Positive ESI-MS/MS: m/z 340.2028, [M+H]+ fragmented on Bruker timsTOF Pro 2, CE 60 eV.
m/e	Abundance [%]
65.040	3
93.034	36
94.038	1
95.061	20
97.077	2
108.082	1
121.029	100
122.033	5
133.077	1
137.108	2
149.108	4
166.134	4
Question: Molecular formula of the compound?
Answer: C20H25N3O2
Question: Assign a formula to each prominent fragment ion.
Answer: 121.029 C7H5O2+; 95.061 C5H7N2+; 93.034 C6H5O+
Question: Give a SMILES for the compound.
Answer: C1CC(Cc2cnn(C)c2)CN1C(=O)c1ccc(OCC2CC2)cc1
